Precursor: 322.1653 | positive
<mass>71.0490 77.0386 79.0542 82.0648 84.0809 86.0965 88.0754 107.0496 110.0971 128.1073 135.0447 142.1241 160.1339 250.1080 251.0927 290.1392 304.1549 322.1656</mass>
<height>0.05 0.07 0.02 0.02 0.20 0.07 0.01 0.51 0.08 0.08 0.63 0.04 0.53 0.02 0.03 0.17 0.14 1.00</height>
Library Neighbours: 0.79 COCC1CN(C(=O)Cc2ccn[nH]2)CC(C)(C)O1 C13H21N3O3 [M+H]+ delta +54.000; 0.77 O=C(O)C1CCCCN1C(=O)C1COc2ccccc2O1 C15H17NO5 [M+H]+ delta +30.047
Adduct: [M+H]+
Formula: C17H23NO5
Precursor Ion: C17H24NO5+
Fragments: 304.1549 C17H22NO4+; 290.1392 C16H20NO4+; 160.1339 C8H18NO2+; 135.0447 C8H7O2+; 128.1073 C7H14NO+; 110.0971 C7H12N+; 107.0496 C7H7O+; 84.0809 C5H10N+
Smiles: COCC1CN(C(=O)Cc2ccc(C(=O)O)cc2)CC(C)(C)O1
Instrument: Bruker timsTOF Pro 2
Collision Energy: stepped 20/40/60 eV
Ccs: 181.0
